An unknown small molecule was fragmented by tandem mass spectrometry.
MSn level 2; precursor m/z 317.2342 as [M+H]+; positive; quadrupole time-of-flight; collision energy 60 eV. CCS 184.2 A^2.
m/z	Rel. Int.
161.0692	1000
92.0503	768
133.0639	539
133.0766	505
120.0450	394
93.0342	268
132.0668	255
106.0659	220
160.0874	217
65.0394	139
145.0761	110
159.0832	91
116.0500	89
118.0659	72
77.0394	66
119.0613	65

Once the [M+H]+ adduct is accounted for, M = 317.2342 - 1.0073 = 316.2269 Da.
For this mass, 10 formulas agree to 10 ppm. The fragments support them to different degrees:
C18H28N4O +1.9 ppm, 72%
C16H33N2O2P -3.3 ppm, 7%
C13H28F4N4 +6.1 ppm, 21%
C11H25FN10 +6.8 ppm, 57%
C18H28N4O is favoured by the fragmentation data (+1.9 ppm; RDBE 7).
Major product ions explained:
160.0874 C9H10N3+, loss of C9H19NO
145.0761 C9H9N2+, loss of C9H20N2O
133.0766 C8H9N2+, loss of C10H20N2O
132.0668 C8H8N2+, loss of C10H21N2O
119.0613 C7H7N2+, loss of C11H22N2O
118.0659 C8H8N+, loss of C10H21N3O
116.0500 C8H6N+, loss of C10H23N3O
77.0394 C6H5+, loss of C12H24N4O
65.0394 C5H5+, loss of C13H24N4O
Putative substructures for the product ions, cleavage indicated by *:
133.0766 *c1cnc(C)nc1C1CC1
132.0668 *c1cnc(C)nc1C1CC1
119.0613 *c1ncc(*)c(C2CC2)n1
Verdict: Cc1ncc(C(=O)NCCN2CCCC(C)(C)C2)c(C2CC2)n1 (formula C18H28N4O).
